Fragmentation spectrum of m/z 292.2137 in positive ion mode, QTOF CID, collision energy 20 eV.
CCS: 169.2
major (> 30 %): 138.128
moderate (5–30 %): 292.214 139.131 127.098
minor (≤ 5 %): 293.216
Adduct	[M+H]+
Neutral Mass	291.2059
Candidate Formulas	C15H25N5O (+1.8 ppm), C12H26FN5O2 (-2.2 ppm), C14H30ClN3O (-4.5 ppm); 7 CHNOPSFCl formulas within 10 ppm
Formula	C15H25N5O
Groups	amide; secondary amine; piperidine
Smiles	C1CCCC2C1CCNC2C(=O)N(C)Cc1cn(C)nn1
